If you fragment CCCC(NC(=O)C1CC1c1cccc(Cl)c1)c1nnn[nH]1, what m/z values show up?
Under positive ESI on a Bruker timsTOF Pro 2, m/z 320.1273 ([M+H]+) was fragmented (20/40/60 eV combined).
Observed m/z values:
115.055|32[C9H7+] 116.062|27[C9H8+] 125.082|4[C5H9N4+] 126.047|3[C10H6+] 142.109|15[C5H12N5+]
143.050|6[C10H7O+] 144.058|100 151.031|5[C9H8Cl+] 161.016|5[C10H6Cl+] 179.027|42[C10H8ClO+]
320.127|4[C15H19ClN5O+]
CCS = 181.9
